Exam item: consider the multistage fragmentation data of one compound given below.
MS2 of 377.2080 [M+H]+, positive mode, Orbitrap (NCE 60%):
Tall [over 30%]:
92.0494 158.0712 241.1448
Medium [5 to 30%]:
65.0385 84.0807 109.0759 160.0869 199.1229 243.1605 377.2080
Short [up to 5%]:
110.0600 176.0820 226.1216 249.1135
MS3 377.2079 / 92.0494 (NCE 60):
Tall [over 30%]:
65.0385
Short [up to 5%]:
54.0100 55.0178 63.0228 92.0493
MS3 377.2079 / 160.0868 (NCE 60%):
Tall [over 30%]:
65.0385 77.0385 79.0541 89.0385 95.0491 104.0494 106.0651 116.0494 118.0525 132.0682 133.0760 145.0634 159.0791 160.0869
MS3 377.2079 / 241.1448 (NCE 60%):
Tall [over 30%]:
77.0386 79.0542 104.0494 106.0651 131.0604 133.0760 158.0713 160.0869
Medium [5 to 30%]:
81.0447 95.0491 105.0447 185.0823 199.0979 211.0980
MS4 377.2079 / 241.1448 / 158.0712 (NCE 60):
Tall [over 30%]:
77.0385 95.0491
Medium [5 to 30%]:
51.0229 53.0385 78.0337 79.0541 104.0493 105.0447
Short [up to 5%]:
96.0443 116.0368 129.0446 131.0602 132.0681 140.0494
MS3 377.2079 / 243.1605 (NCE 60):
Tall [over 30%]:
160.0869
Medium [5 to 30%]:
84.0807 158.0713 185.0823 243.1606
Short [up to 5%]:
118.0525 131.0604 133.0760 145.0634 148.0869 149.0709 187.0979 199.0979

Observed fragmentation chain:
C21H25N6O+, minus C15H19N5O gives C6H6N+
C21H25N6O+, minus C12H15N3O gives C9H10N3+
C21H25N6O+, minus C7H8N2O gives C14H17N4+, minus C5H9N gives C9H8N3+
C21H25N6O+, minus C7H6N2O gives C14H19N4+
Formula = C21H24N6O
Smiles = Cc1cc(C)c2c(N3CCCCC3)nc(C(=O)NCc3cccnc3)nc2n1
Name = 5,7-DIMETHYL-4-(PIPERIDIN-1-YL)-N-[(PYRIDIN-3-YL)METHYL]PYRIDO[2,3-D]PYRIMIDINE-2-CARBOXAMIDE
